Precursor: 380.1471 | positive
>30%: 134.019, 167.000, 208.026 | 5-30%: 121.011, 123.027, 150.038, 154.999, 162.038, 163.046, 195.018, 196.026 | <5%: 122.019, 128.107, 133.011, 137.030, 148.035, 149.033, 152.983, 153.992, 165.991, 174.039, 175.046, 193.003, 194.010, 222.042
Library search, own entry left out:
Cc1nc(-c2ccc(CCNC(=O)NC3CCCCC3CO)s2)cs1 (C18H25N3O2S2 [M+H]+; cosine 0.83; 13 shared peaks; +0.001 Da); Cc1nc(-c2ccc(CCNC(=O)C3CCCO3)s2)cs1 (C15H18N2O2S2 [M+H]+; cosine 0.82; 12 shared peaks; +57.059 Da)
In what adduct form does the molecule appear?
[M+H]+
Formulas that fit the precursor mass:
C18H25N3O2S2 (+2.6 ppm), C11H28ClFN5O2PS (+6.4 ppm), C11H26FN3O8S (-7.0 ppm); 101 CHNOPSFCl formulas within 10 ppm
Based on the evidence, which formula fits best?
C18H25N3O2S2
Annotate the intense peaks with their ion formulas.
208.026 C10H10NS2+, 196.026 C9H10NS2+, 194.010 C9H8NS2+, 163.046 C9H9NS+, 162.038 C9H8NS+, 150.038 C8H8NS+
Rings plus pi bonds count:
8
Putative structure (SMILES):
Cc1nc(-c2ccc(CCNC(=O)C(C)NC(=O)C(C)(C)C)s2)cs1
MS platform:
Bruker timsTOF Pro 2
CE:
60 eV
Collision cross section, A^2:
184.3
